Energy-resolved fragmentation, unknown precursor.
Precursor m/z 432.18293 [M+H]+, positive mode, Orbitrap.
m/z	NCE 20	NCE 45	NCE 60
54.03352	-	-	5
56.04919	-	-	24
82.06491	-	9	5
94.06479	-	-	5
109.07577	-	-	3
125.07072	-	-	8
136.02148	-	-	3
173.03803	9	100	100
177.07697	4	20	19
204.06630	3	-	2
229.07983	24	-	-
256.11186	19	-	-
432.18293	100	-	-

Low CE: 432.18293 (C19H26N7O3S+) most intense. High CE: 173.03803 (C6H9N2O2S+) most intense.
Annotate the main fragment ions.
177.07697 C8H9N4O+, 173.03803 C6H9N2O2S+, 56.04919 C3H6N+
Empirical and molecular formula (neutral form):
C19H25N7O3S
Top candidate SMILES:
Cc1nn(C)c(C)c1S(=O)(=O)N1CCC(COc2ccc3nnc(C4CC4)n3n2)C1
